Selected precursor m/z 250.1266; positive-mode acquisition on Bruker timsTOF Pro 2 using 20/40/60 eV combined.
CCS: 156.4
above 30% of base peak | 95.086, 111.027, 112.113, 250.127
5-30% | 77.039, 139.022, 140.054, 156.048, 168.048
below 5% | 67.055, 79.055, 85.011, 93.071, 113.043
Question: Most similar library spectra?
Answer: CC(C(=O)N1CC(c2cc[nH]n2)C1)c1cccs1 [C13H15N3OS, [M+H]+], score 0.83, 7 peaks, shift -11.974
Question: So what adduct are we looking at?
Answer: [M+H-H2O]+
Question: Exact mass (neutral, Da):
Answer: 267.1293
Question: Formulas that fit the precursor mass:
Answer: C14H21NO2S (+2.2 ppm), C9H22ClN5S (+5.4 ppm), C11H20ClF2N3 (-5.6 ppm), C11H19F2NO4 (+6.3 ppm), C7H18FN7OS (+8.0 ppm); 10 CHNOPSFCl formulas within 10 ppm
Question: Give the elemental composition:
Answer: C14H21NO2S
Question: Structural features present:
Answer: amide, alcohol, thiophene
Question: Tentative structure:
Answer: CC(C(=O)NCC1(O)CCCCC1)c1cccs1
Question: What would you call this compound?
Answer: N-[(1-hydroxycyclohexyl)methyl]-2-(thiophen-2-yl)propanamide
